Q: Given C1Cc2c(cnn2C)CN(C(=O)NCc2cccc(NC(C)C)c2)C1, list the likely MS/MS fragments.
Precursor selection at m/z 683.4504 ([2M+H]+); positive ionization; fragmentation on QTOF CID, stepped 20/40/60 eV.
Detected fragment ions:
(131.0866 7)(C10H11+) (177.1398 3)(C11H17N2+) (178.0986 13)(C9H12N3O+) (342.2306 100)(C19H28N5O+)
Ion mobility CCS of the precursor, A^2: 247.0
